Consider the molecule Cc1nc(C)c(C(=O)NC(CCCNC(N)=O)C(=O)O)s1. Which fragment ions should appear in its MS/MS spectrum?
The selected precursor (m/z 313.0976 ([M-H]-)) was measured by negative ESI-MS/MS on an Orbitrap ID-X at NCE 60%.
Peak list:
m_z = [112.0217,70.9953,41.9979]
relInt = [16,100,23]
ion = ["","","CNO-"]
